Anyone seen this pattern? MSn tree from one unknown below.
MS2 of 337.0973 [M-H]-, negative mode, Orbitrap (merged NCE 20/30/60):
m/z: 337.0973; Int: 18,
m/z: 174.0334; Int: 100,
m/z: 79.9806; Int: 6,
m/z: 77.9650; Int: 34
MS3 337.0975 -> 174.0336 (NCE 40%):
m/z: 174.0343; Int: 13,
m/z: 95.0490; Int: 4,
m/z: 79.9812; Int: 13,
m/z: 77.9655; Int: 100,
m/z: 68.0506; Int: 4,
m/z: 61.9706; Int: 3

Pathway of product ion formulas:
C14H17N4O4S- -(C9H9NO2)-> C5H8N3O2S-
1. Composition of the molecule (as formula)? C14H18N4O4S
2. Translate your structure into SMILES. Cc1cnn(C)c1S(=O)(=O)NCC(Cc1ccccn1)C(=O)O
